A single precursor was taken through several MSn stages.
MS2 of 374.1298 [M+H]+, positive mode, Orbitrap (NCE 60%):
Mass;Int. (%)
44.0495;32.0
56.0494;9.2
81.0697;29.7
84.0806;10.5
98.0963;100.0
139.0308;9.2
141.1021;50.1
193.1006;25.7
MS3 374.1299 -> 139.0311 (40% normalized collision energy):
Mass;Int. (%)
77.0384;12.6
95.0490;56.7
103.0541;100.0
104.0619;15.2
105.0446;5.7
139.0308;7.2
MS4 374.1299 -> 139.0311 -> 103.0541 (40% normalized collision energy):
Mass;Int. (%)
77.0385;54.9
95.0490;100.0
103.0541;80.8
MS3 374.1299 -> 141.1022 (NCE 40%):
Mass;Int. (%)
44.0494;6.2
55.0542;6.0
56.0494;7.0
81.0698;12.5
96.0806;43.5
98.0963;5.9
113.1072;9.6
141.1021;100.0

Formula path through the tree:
C16H25ClN3O3S+ -(C8H17N3O3S)-> C8H8Cl+ -(ClH)-> C8H7+
C16H25ClN3O3S+ -(C9H12ClNO2S)-> C7H13N2O+
- Candidate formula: C16H24ClN3O3S
- Top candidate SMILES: CS(=O)(=O)NCC1CCCCN1C(=O)NCCc1ccc(Cl)cc1
